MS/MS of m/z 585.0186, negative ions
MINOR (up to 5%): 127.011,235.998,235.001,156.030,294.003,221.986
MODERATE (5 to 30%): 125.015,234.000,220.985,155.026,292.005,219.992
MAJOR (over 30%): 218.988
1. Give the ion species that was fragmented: [2M-H]-
2. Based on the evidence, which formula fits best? C10H12ClNO5S
3. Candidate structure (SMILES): COc1cc(C)c(S(=O)(=O)NCC(=O)O)cc1Cl
4. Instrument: Bruker timsTOF Pro 2
5. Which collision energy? 60 eV
6. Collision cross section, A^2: 213.4
